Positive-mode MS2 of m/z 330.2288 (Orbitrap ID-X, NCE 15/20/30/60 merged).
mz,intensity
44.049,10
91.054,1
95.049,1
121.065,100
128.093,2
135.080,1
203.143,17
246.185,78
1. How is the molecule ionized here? [M+H]+
2. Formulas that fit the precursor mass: C18H27N5O (-0.1 ppm), C10H29ClFN9 (-1.0 ppm), C13H27F4N5 (+3.8 ppm); 6 CHNOPSFCl formulas within 5 ppm
3. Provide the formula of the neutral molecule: C18H27N5O
4. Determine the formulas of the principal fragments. 246.185 C16H24NO+, 203.143 C14H19O+, 121.065 C8H9O+, 44.049 C2H6N+
5. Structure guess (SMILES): COc1ccc(C2(CNC(C)c3nnnn3C)CCCCC2)cc1
